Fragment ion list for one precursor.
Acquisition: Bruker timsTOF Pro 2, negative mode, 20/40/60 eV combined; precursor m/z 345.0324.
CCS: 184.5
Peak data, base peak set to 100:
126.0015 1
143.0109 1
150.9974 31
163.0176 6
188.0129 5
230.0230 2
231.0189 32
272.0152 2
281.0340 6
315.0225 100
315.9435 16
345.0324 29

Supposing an [M-H]- ion, M works out to 345.0324 + 1.0073 = 346.0397 Da.
formula_candidates=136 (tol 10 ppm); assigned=C14H10F4N2O2S; error=-0.7 ppm; rdbe=9
With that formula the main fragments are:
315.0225 C13H7F4N2OS-, loss of formaldehyde (CH2O)
188.0129 C8H2F4N-, loss of C6H7NO2S
163.0176 C7H3F4-, loss of C7H6N2O2S
150.9974 C6H3N2OS-, loss of C8H6F4O
Record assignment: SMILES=O=C(Nc1nc2c(s1)COCC2)c1ccc(F)c(C(F)(F)F)c1; formula=C14H10F4N2O2S
